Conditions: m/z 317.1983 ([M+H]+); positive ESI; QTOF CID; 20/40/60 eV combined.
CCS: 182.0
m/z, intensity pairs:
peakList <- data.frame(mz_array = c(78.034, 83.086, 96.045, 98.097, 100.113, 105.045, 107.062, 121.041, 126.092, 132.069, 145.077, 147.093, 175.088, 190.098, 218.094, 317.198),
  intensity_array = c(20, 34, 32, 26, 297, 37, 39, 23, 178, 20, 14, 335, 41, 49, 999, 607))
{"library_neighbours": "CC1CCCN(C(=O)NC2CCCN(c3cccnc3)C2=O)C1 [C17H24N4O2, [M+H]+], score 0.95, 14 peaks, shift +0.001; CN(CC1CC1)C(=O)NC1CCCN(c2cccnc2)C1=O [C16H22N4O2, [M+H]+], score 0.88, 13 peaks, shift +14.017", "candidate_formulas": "C12H27F3N4S (+0.5 ppm), C17H24N4O2 (+3.5 ppm), C12H25ClN8 (+6.2 ppm); 19 CHNOPSFCl formulas within 10 ppm", "formula": "C17H24N4O2", "groups": "lactam, urea, pyridine, pyrrolidine", "smiles": "CCC1CCN(C(=O)NC2CCCN(c3cccnc3)C2=O)C1", "name": "3-ethyl-N-[2-oxo-1-(pyridin-3-yl)piperidin-3-yl]pyrrolidine-1-carboxamide"}
